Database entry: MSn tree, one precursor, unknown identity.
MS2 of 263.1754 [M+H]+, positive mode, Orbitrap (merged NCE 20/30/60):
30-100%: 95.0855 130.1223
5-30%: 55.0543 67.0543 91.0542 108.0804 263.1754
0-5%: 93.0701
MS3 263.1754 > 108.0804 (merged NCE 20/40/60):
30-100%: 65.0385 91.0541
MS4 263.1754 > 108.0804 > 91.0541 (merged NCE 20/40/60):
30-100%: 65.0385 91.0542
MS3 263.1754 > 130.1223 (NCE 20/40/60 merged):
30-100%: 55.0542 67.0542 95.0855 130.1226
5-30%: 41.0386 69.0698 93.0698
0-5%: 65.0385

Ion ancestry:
C15H23N2O2+ -(C8H13NO2)-> C7H10N+ -(H3N)-> C7H7+
C15H23N2O2+ -(C8H7NO)-> C7H16NO+
{"formula": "C15H22N2O2", "smiles": "O=C(NCc1ccccc1)NC1CCCCC1CO"}
